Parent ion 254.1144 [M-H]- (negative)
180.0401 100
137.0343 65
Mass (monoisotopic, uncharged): 255.1219
Possible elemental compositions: C9H19F2N3OS (-0.1 ppm), C11H17N3O4 (-0.9 ppm), C6H18ClN7O2 (+2.5 ppm), C11H23ClFNS (-2.7 ppm); 5 CHNOPSFCl formulas within 5 ppm
Molecular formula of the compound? C11H17N3O4
Tentative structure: CC(C)(C)OC(=O)NC(Cc1cnc[nH]1)C(=O)O
Any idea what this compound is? Boc-His-OH
MS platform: Orbitrap ID-X
Collision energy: NCE 30%
